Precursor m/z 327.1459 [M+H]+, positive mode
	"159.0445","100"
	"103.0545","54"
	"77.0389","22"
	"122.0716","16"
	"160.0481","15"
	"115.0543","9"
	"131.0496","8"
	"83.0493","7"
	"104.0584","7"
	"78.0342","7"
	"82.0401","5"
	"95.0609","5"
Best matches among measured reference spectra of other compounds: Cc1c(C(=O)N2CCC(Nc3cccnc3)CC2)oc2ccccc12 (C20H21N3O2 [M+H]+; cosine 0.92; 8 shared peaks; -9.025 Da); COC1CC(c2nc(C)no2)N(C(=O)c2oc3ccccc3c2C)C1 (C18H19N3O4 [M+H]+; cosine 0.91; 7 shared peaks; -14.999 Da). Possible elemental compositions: C14H27FO3S2 (+0.2 ppm), C16H26Cl2F2 (+2.0 ppm), C17H18N4O3 (+2.2 ppm), C15H23N2O4P (-2.8 ppm), C14H22ClF3N2O (+4.1 ppm); 45 CHNOPSFCl formulas within 10 ppm. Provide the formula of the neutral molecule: C17H18N4O3. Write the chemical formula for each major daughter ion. 159.0445 C10H7O2+; 122.0716 C6H8N3+; 115.0543 C9H7+; 103.0545 C8H7+; 77.0389 C6H5+. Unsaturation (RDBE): 11. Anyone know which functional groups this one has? amide, benzene ring, furan. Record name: rac-3-methyl-N-{[(2R,3R)-2-(1H-1,2,4-triazol-5-yl)oxolan-3-yl]methyl}-1-benzofuran-2-carboxamide. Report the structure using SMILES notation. Cc1c(C(=O)NCC2CCOC2c2ncn[nH]2)oc2ccccc12. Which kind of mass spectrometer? Bruker timsTOF Pro 2. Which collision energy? 60 eV. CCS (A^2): 179.3.
